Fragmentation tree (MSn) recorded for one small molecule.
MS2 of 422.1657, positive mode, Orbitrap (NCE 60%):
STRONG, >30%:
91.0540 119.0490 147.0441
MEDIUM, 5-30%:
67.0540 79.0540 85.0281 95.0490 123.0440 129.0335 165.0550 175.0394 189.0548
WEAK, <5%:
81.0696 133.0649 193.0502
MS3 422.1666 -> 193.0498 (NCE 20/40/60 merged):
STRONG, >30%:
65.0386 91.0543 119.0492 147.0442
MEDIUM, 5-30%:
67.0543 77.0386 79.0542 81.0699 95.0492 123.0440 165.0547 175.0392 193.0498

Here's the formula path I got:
C17H28NO11+ -(C7H19NO7)-> C10H9O4+
Adduct: [M+NH4]+
Formula: C17H24O11
Np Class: Terpenoids / Monoterpenoids
Smiles: C1=C(C(=O)OC)C2C=CC(O)(CO)C2C(OC2OC(CO)C(O)C(O)C2O)O1
Name: Gardenoside
Main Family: Rubiaceae
